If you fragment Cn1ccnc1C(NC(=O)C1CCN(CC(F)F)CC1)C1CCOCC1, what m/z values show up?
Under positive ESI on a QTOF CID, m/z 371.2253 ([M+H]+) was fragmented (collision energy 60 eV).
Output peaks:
5 to 30%: 148.0949 [C7H12F2N+] 147.0922 [C9H11N2+] 134.0844 [C8H10N2+] 133.0765 [C8H9N2+] 120.0648 96.0685 [C5H8N2+] 95.0609 [C5H7N2+] | over 30%: 149.1078 [C9H13N2+]
CCS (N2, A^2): 182.5
